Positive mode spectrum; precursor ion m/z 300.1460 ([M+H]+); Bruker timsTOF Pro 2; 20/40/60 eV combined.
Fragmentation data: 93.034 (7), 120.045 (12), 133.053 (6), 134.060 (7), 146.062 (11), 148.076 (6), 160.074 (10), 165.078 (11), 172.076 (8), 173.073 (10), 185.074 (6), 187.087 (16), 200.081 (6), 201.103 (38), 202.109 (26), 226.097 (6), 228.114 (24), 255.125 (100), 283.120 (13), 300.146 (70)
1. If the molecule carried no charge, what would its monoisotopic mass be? 299.1382
2. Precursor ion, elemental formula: C15H18N5O2+
3. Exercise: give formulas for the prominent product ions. 283.120 C15H15N4O2+; 255.125 C14H15N4O+; 120.045 C7H6NO+
4. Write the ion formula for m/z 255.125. C14H15N4O+
5. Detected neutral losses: H3N (ammonia) to 283.120, CH3NO (formamide (or NH3 + CO)) to 255.125
6. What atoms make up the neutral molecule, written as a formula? C15H17N5O2
7. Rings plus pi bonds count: 10
8. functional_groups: amide, phenol, aniline nitrogen, benzene ring, piperazine
9. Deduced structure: NC(=O)c1cncc(N2CCN(c3cccc(O)c3)CC2)n1
